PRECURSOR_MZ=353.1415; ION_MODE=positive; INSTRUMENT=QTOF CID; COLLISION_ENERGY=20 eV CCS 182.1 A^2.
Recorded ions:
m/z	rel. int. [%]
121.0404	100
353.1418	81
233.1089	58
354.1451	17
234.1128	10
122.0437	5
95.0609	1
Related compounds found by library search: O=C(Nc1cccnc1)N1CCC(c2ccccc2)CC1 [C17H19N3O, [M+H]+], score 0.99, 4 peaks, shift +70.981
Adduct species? [M+H]+
Candidate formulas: C16H18F2N4O3 (-1.3 ppm), C19H17FN4O2 (+1.9 ppm), C9H18F2N10OS (-3.3 ppm), C14H17F5N4O (+5.6 ppm); 83 CHNOPSFCl formulas within 10 ppm
What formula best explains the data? C19H17FN4O2
Best-matching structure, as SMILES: O=C(Nc1ccncc1)C1CCOC1c1ccnn1-c1ccc(F)cc1
